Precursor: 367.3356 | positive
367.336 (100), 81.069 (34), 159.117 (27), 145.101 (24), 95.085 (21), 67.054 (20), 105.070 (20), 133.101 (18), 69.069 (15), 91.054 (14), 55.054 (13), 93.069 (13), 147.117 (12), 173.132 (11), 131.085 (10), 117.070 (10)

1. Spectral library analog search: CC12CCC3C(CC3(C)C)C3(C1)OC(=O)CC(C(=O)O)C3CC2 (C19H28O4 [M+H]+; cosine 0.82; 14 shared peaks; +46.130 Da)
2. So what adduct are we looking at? [M+H-2H2O]+
3. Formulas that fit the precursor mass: C27H46O2 (-0.8 ppm), C22H47ClN4 (+1.3 ppm), C20H43FN6O (+3.0 ppm), C24H47FO3 (-3.7 ppm); 5 CHNOPSFCl formulas within 5 ppm
4. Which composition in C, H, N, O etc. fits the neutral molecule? C27H46O2
5. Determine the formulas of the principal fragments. 159.117 C12H15+; 145.101 C11H13+; 95.085 C7H11+; 81.069 C6H9+; 67.054 C5H7+
6. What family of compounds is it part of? Lipids and lipid-like molecules / Steroids and steroid derivatives
7. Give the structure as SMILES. C(CCC(C)C1CCC2C3C(O)C=C4CC(O)CCC4(C)C3CCC12C)C(C)C
8. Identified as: 7alpha-Hydroxycholesterol
9. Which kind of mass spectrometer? Orbitrap ID-X, MSn scans merged into one pseudo-MS2
10. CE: merged NCE 20/30/40/60
